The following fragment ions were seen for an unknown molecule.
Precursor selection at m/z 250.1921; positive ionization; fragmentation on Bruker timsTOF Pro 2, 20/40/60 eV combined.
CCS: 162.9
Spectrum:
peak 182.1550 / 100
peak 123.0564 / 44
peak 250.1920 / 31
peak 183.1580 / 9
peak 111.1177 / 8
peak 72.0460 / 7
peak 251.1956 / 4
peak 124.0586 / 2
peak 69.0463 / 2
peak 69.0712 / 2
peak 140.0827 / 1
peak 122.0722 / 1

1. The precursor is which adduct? [M+H]+
2. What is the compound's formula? C14H23N3O
3. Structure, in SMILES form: CC1CCCC(NC(=O)CCn2cccn2)C1C
4. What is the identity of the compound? N-(2,3-dimethylcyclohexyl)-3-(1H-pyrazol-1-yl)propanamide
